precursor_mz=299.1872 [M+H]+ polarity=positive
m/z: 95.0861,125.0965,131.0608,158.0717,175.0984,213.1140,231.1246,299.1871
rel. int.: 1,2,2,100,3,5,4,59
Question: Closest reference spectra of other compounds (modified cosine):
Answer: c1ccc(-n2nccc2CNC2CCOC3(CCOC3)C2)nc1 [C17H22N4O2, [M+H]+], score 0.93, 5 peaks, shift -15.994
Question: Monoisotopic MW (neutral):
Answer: 298.1794
Question: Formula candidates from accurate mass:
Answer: C17H22N4O (+1.9 ppm), C9H26N6O3S (+4.1 ppm), C14H26N4OS (-9.4 ppm); 18 CHNOPSFCl formulas within 10 ppm
Question: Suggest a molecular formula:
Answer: C17H22N4O
Question: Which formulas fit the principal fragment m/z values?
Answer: 231.1246 C12H15N4O+; 213.1140 C12H13N4+; 158.0717 C9H8N3+
Question: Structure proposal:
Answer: c1ccc(-n2nccc2CNC2CCOC3(CCC3)C2)nc1
Question: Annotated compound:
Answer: N-{[1-(pyridin-2-yl)-1H-pyrazol-5-yl]methyl}-5-oxaspiro[3.5]nonan-8-amine
Question: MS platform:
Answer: Bruker timsTOF Pro 2
Question: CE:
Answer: 20 eV
Question: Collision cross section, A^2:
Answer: 170.8
